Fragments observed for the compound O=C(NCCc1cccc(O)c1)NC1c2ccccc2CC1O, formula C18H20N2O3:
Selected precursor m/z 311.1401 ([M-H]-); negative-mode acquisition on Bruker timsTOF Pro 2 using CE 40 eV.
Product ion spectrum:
162.056 = 100 / 130.067 = 78 / 119.051 = 51 / 136.077 = 41 / 148.076 = 30 / 107.051 = 23 / 106.044 = 7 / 173.073 = 5 / 146.064 = 3 / 128.050 = 2
Collision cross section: 172.5
